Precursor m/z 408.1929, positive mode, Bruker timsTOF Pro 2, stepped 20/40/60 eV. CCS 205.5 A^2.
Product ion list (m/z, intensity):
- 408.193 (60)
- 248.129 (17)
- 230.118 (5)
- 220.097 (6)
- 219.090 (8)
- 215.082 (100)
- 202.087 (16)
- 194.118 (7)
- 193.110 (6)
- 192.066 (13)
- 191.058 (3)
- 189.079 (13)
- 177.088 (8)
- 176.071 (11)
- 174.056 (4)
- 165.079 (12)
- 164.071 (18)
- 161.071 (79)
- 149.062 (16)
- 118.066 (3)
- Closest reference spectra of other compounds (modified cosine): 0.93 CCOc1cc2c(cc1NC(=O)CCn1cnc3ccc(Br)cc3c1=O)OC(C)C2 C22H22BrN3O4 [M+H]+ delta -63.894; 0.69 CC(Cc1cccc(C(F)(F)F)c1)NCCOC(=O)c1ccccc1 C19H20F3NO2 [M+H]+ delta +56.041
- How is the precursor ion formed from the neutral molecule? [M+H]+
- Candidate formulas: C11H28F3N9S2 (-1.2 ppm), C13H32ClFN5O4P (-2.0 ppm), C23H25N3O4 (+2.7 ppm), C13H26F5N7S (-8.4 ppm); 107 CHNOPSFCl formulas within 10 ppm
- What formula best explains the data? C23H25N3O4
- Major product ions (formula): 248.129 C14H18NO3+, 215.082 C12H11N2O2+, 202.087 C12H12NO2+, 164.071 C9H10NO2+, 161.071 C9H9N2O+
- SMILES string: CCOc1cc2c(cc1NC(=O)CCn1cnc3c(C)cccc3c1=O)OC(C)C2
